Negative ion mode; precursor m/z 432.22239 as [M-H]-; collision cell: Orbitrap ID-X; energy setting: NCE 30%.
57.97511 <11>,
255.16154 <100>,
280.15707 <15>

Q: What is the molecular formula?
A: C25H31N5S
Q: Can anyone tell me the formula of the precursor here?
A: C25H30N5S-
Q: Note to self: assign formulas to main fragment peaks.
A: 255.16154 C15H19N4-; 57.97511 CNS-
Q: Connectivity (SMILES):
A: Cc1cccc(CCNC(=S)Nc2ccc3nc(N4CCN(C)CC4)cc(C)c3c2)c1
Q: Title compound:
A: 3-[4-METHYL-2-(4-METHYLPIPERAZIN-1-YL)QUINOLIN-6-YL]-1-[2-(3-METHYLPHENYL)ETHYL]THIOUREA
